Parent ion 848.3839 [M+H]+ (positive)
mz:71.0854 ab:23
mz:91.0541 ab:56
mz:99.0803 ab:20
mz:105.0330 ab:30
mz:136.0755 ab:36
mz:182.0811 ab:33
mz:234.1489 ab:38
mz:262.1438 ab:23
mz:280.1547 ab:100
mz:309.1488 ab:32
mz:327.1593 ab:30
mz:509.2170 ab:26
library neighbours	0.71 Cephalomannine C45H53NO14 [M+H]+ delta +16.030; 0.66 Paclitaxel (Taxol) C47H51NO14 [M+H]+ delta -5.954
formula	C46H57NO14
diagnostic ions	105.0330 = benzoyl; 91.0541 = benzyl/tropylium
groups	ester, amide, ketone, alcohol, benzene ring
smiles	CCCCCC(=O)NC(c1ccccc1)C(O)C(=O)OC1CC2(O)C(OC(=O)c3ccccc3)C3C4(OC(C)=O)COC4CC(O)C3(C)C(=O)C(OC(C)=O)C(=C1C)C2(C)C
name	Taxol C
instrument	Orbitrap ID-X, MSn scans merged into one pseudo-MS2
collision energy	stepped or merged NCE 15/20/40/60
